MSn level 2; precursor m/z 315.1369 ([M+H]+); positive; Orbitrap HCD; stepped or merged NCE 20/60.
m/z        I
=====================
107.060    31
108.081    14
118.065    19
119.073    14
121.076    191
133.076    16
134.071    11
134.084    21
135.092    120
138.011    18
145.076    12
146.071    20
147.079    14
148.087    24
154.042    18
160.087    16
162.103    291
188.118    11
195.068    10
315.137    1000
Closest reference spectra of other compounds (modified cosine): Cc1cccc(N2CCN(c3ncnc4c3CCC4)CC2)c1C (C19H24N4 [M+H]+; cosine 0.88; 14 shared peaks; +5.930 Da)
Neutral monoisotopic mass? 314.1298
What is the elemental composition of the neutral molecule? C17H19ClN4
Formula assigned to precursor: C17H20ClN4+
Determine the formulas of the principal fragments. 162.103 C9H12N3+; 121.076 C7H9N2+; 107.060 C6H7N2+
Translate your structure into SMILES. n1cnc(N2CCN(c3cccc(Cl)c3)CC2)c2c1CCC2
